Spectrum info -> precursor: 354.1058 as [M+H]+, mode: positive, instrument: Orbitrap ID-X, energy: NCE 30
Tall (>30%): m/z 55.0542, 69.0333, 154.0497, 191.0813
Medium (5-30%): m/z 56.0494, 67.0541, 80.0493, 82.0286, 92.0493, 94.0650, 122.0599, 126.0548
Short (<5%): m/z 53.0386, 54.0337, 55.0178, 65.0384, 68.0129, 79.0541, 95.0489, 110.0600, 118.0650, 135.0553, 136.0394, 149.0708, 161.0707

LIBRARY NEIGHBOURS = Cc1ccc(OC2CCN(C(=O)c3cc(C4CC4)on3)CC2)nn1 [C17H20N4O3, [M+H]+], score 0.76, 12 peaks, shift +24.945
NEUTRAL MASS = 353.0987
FORMULA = C16H14F3N3O3
SMILES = O=C(c1cc(C2CC2)on1)N1CC(Oc2ccnc(C(F)(F)F)c2)C1
